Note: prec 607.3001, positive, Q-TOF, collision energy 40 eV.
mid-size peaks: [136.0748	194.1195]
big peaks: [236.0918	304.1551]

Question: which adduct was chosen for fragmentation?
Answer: [2M+H]+
Question: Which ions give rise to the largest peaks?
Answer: 304.1551 C17H22NO4+; 236.0918 C12H14NO4+; 194.1195 C11H16NO2+; 136.0748 C8H10NO+
Question: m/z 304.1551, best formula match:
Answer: C17H22NO4+
Question: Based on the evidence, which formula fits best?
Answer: C17H21NO4
Question: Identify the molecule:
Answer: 1-cyclopropylethyl 1-(4-methoxyphenyl)-5-oxopyrrolidine-3-carboxylate
Question: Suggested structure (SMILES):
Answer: COc1ccc(N2CC(C(=O)OC(C)C3CC3)CC2=O)cc1
